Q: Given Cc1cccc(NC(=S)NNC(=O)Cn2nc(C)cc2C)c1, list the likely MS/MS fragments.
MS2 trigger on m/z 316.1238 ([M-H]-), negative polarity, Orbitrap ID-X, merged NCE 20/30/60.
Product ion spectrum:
m/z = 57.0092,57.9754,71.0249,95.0612,131.0613,163.0332,167.0934,209.0495,282.1353,316.1224
norm. int. = 2,4,3,100,57,2,83,3,70,14
